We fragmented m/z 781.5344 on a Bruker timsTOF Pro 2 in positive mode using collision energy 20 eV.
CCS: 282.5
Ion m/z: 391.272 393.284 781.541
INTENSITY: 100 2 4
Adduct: [2M+H]+
Formula: C21H34N4O3
Fragments: 391.272 C21H35N4O3+
